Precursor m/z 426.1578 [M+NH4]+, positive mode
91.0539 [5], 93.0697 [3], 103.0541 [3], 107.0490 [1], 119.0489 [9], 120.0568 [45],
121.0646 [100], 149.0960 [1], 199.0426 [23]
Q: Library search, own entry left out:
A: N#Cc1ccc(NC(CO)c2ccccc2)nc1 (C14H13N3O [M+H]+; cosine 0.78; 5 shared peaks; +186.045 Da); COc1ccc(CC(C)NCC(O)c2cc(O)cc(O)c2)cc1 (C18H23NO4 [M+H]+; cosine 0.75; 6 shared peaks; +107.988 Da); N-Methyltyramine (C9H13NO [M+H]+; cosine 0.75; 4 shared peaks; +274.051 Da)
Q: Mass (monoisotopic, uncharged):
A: 408.1243
Q: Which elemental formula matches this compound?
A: C20H24O7S
Q: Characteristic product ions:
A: 91.0539 = benzyl/tropylium
Q: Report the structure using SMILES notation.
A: CCOC(Cc1ccc(OCCc2ccc(OS(C)(=O)=O)cc2)cc1)C(=O)O
Q: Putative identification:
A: Tesaglitazar
Q: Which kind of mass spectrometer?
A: Orbitrap ID-X
Q: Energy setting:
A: NCE 60
